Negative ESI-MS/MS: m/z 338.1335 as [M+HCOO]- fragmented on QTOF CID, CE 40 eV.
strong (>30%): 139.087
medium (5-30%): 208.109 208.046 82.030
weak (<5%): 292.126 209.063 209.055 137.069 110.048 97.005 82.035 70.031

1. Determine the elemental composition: C12H18F3N3O2
2. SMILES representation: CC(CC(F)(F)F)NC(=O)N1CCN(C2CC2)C(=O)C1
